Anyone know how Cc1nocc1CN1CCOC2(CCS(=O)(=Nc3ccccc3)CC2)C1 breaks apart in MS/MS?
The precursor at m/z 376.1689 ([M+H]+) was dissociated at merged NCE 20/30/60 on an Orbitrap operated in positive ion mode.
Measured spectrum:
52.0180[49];65.0383[454]
68.0493[717];79.0540[47]
92.0493[999];96.0443[359]
108.0443[108];113.0419[99]
169.0973[39];172.0792[102]
174.0949[86];186.0948[238]
187.0867[127];190.0896[62]
267.1166[211];269.1320[258]
281.1323[50];283.1114[100]
284.1192[121];376.1685[562]
